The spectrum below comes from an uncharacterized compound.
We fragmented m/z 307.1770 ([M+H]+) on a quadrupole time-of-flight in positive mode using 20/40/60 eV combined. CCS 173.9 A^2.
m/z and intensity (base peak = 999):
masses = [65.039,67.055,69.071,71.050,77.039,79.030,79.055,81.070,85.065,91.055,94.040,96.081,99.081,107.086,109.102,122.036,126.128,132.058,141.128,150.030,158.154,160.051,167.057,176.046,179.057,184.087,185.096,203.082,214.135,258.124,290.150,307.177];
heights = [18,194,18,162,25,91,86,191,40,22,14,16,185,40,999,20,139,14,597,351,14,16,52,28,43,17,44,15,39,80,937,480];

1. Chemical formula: C15H22N4O3
2. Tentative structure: CCC1(CC)C(NC(=O)c2nccnc2C(N)=O)CC1OC
